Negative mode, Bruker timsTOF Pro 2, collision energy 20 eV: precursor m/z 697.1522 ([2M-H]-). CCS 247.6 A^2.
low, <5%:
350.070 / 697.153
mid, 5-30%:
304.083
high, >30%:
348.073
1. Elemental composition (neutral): C14H17F2NO5S
